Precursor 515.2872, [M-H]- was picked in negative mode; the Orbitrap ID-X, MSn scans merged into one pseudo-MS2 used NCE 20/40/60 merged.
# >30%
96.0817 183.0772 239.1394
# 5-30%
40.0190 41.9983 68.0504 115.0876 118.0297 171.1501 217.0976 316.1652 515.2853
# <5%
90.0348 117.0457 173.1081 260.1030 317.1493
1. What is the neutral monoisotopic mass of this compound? 516.2948
2. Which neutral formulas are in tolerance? C27H40N4O6 (-0.6 ppm), C20H37F5N8O2 (-2.9 ppm), C28H36N8O2 (-3.2 ppm), C25H51ClFO3PS (-4.7 ppm); 87 CHNOPSFCl formulas within 5 ppm
3. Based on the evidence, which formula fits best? C27H40N4O6
4. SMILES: CCCCN1C(=O)C(=CC=CC2C(=O)N(CCCC)C(=O)N(CCCC)C2=O)C(=O)N(CCCC)C1=O
5. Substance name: DiBAC4(3)
